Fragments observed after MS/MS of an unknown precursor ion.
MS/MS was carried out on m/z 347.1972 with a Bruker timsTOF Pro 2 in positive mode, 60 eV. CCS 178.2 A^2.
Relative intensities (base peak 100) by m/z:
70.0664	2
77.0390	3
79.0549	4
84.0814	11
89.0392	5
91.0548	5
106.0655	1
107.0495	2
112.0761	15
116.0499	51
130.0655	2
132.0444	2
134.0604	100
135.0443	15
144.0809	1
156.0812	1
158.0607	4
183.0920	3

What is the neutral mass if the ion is [M+H]+? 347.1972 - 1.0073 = 346.1899 Da.
Taking C19H26N2O4 from the 38 candidates at 10 ppm (+1.9 ppm error, RDBE 8).
Fragment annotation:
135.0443 C8H7O2+, loss of C11H20N2O2
134.0604 C8H8NO+, loss of C11H19NO3
116.0499 C8H6N+, loss of C11H21NO4
112.0761 C6H10NO+, loss of C13H17NO3
84.0814 C5H10N+, loss of C14H17NO4; tetrahydropyridinium (piperidine type)
Name: N-(2-methyl-6-oxopiperidin-3-yl)-2-[(oxan-4-yloxy)methyl]benzamide; Formula: C19H26N2O4; SMILES: CC1NC(=O)CCC1NC(=O)c1ccccc1COC1CCOCC1
